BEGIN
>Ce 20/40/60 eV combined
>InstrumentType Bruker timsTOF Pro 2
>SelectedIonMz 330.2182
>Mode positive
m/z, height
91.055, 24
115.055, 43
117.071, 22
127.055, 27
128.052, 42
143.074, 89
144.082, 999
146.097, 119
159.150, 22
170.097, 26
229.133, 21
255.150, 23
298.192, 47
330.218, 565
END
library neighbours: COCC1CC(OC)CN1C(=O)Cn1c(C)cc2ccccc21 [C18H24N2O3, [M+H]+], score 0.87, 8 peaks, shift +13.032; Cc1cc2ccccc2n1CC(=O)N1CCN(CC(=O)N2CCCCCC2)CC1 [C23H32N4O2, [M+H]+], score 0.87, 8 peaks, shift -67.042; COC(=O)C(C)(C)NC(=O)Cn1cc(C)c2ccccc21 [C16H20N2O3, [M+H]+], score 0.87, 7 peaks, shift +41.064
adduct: [M+H]+
formula: C19H27N3O2
smiles: COCCN1CCCN(C(=O)Cn2cc(C)c3ccccc32)CC1
name: 1-[4-(2-methoxyethyl)-1,4-diazepan-1-yl]-2-(3-methyl-1H-indol-1-yl)ethan-1-one
